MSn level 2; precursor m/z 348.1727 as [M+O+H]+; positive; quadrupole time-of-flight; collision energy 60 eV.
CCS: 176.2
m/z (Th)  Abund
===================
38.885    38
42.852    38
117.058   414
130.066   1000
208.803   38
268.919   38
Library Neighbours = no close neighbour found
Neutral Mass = 331.1696
Formula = C18H22FN3O2
Groups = amide, tertiary amine, benzene ring, indole, morpholine, pyrrolidine
Smiles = O=C(C1CC(F)CN1Cc1cccc2[nH]ccc12)N1CCOCC1
